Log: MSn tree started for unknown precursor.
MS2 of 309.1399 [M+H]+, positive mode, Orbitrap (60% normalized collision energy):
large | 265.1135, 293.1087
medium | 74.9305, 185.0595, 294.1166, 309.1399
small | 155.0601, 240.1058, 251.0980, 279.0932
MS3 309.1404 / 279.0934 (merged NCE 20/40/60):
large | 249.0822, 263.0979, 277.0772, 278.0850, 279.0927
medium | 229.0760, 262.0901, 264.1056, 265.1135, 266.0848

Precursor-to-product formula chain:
C19H18FN2O+, minus C2H6 gives C17H12FN2O+
formula	C19H17FN2O
smiles	COc1cccc(N2CCc3c(C)nc4c(F)cccc4c32)c1
